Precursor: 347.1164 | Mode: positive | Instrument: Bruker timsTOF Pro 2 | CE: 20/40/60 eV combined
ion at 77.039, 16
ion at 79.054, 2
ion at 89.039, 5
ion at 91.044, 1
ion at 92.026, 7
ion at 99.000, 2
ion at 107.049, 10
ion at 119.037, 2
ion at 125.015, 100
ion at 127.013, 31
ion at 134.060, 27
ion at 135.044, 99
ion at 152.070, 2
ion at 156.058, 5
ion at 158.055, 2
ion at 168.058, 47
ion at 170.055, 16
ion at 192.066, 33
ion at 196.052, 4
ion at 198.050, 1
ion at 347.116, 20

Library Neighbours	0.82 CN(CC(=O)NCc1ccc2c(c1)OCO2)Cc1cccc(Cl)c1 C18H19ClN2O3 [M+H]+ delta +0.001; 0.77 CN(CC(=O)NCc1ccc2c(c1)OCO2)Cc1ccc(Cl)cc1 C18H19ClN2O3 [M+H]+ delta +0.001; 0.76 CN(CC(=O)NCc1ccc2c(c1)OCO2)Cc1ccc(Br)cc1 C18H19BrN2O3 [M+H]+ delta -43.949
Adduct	[M+H]+
Candidate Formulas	C14H20F2N4S2 (-1.8 ppm), C18H19ClN2O3 (+2.0 ppm), C24H14N2O (-4.3 ppm), C11H22O12 (-5.8 ppm); 92 CHNOPSFCl formulas within 10 ppm
Formula	C18H19ClN2O3
Fragments	192.066 C10H10NO3+; 168.058 C9H11ClN+; 156.058 C8H11ClN+; 135.044 C8H7O2+; 134.060 C8H8NO+; 125.015 C7H6Cl+; 107.049 C7H7O+; 77.039 C6H5+
Name	2-{[(2-chlorophenyl)methyl](methyl)amino}-N-(4-methoxybenzoyl)acetamide
Smiles	c1ccc(CN(C)CC(=O)NC(=O)c2ccc(OC)cc2)c(Cl)c1
